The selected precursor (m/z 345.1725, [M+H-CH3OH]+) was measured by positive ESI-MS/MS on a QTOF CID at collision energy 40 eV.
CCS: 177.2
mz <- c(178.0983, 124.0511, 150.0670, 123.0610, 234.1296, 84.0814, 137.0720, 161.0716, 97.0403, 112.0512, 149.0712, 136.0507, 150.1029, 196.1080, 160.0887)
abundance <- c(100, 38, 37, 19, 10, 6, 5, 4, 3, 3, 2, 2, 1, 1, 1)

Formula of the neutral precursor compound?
C22H24N4O2
Top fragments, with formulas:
234.1296 C17H16N+, 178.0983 C9H12N3O+, 150.0670 C7H8N3O+, 137.0720 C7H9N2O+, 124.0511 C5H6N3O+
Candidate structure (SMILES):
COc1cc(-c2ccccc2)ccc1CNC1CCN(c2cnn(C)c2)C1=O
Identify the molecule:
3-[({3-methoxy-[1,1'-biphenyl]-4-yl}methyl)amino]-1-(1-methyl-1H-pyrazol-4-yl)pyrrolidin-2-one
